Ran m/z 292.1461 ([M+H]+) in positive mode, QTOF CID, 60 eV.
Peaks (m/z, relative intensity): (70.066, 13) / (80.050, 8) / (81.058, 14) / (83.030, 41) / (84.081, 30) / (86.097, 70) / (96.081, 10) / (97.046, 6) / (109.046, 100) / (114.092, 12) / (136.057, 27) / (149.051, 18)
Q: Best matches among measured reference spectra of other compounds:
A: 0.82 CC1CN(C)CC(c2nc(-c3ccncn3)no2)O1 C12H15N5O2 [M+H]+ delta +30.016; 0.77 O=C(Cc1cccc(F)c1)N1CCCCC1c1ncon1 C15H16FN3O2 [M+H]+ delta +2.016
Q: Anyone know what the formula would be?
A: C15H18FN3O2
Q: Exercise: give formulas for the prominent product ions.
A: 149.051 C8H6FN2+; 114.092 C6H12NO+; 109.046 C7H6F+; 96.081 C6H10N+; 86.097 C5H12N+; 84.081 C5H10N+; 81.058 C5H7N+; 70.066 C4H8N+
Q: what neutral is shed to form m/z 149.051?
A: C7H13NO2
Q: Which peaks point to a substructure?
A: 109.046 = fluorobenzyl
Q: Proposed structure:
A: CN1CC(C)OC(c2nc(-c3ccc(C)c(F)c3)no2)C1
Q: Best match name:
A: 2-[3-(3-fluoro-4-methylphenyl)-1,2,4-oxadiazol-5-yl]-4,6-dimethylmorpholine
